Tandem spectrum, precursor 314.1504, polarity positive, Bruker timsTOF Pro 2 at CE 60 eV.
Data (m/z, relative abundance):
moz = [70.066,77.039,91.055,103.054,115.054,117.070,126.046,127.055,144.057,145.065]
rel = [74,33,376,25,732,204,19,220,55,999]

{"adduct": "[M+H]+", "neutral_mass": "313.1426", "precursor_ion": "C17H20N3O3+", "fragments": "145.065 C10H9O+; 115.054 C9H7+; 91.055 C7H7+", "formula": "C17H19N3O3", "smiles": "Cc1c(CNC(=O)N2CC(=O)N(C3CC3)C2)oc2ccccc12"}
